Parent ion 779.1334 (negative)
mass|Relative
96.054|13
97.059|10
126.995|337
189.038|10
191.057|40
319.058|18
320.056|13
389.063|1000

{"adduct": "[2M-H]-", "formula": "C15H14ClF3N4O3", "precursor_ion": "C30H27Cl2F6N8O6-", "fragments": "126.995 C6H4ClO-", "rdbe": "9", "smiles": "O=C(O)c1ccc(OCCN2CCn3c(nnc3C(F)(F)F)C2)c(Cl)c1", "instrument": "Bruker timsTOF Pro 2", "collision_energy": "stepped 20/40/60 eV", "ccs": "272.2"}
